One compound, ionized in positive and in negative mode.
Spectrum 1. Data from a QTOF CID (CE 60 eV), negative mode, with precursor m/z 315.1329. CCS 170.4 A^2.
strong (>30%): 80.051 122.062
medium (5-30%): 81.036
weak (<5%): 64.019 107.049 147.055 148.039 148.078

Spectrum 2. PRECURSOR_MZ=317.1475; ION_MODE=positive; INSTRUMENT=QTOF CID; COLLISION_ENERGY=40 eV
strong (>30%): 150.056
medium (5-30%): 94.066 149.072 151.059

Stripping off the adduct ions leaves 316.1402 from 315.1329 as [M-H]-, 316.1402 from 317.1475 as [M+H]+.
{"formula": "C15H19F3N2O2", "fragments": "from the [M+H]+ precursor, 150.056 C8H8NO2+; 94.066 C6H8N+", "smiles": "Cc1cc(C)c(C(=O)N(CCC(F)(F)F)CC2CC2)c(=O)[nH]1", "name": "N-(cyclopropylmethyl)-4,6-dimethyl-2-oxo-N-(3,3,3-trifluoropropyl)-1,2-dihydropyridine-3-carboxamide"}
